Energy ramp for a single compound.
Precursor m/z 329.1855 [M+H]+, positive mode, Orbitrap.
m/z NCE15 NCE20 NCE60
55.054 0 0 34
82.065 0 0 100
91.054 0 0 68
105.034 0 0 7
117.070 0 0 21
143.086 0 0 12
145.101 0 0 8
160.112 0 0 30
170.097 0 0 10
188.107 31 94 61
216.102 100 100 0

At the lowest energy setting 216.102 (C13H14NO2+) is the base peak; at the highest, 82.065 (C5H8N+) is.
Q: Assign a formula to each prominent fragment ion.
216.102 C13H14NO2+; 188.107 C12H14NO+; 160.112 C11H14N+; 143.086 C11H11+; 117.070 C9H9+; 91.054 C7H7+; 82.065 C5H8N+; 55.054 C4H7+
Assigned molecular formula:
C19H24N2O3
Inferred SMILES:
O=C(NCC1C2COCC12)C(c1ccccc1)N1CCCCC1=O
